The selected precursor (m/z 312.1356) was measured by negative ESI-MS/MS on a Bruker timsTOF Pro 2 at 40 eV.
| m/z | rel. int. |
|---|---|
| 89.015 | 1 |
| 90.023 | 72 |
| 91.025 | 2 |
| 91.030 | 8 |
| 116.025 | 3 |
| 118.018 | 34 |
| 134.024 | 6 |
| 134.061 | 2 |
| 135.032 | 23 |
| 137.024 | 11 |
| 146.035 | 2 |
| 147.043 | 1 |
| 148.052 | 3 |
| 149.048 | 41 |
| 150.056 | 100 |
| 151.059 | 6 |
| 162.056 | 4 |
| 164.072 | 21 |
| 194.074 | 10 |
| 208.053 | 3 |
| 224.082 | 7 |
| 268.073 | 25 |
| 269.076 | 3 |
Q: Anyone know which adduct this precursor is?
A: [M-H]-
Q: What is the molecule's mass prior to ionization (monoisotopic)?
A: 313.1426
Q: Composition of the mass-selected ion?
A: C17H18N3O3-
Q: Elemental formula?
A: C17H19N3O3
Q: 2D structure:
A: CCOc1ccc(CN(C)C(=O)c2cc(C#N)c[nH]2)cc1OC
